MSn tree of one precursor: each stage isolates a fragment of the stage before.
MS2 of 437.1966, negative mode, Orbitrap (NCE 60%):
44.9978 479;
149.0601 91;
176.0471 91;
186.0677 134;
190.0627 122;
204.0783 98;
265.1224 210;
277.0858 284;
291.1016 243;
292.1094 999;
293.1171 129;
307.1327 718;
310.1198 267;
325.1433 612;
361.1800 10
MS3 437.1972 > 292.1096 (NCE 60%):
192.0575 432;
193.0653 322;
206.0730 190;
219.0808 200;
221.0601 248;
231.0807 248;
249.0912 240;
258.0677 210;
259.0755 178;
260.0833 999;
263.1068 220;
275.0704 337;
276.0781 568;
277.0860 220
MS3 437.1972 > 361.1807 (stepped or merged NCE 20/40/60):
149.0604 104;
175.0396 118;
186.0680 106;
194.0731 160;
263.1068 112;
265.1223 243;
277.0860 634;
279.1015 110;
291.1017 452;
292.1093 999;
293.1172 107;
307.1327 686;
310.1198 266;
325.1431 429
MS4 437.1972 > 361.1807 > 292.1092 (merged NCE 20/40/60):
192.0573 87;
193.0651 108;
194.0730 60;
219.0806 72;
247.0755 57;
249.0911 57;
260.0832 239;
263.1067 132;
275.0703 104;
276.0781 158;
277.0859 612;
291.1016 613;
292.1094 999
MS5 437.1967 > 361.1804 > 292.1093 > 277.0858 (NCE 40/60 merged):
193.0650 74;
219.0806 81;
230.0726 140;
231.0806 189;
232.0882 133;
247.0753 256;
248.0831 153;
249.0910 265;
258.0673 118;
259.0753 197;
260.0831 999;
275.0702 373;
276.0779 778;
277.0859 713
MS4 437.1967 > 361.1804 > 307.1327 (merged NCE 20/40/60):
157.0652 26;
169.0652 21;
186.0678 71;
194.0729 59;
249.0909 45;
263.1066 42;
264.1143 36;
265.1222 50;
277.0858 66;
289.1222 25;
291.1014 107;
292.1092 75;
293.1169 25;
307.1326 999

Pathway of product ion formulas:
C23H30FO7- -(C4H14FO4)-> C19H16O3-
C23H30FO7- -(C2H4O3)-> C21H26FO4- -(C2H10FO)-> C19H16O3- -(CH3)-> C18H13O3-
C23H30FO7- -(C2H4O3)-> C21H26FO4- -(CH7FO)-> C20H19O3-
ADDUCT: [M+HCOO]-
FORMULA: C22H29FO5
SMILES: C12=CC(=O)C=CC1(C)C1(F)C(O)CC3(C)C(CC(C)C3(O)C(=O)CO)C1CC2
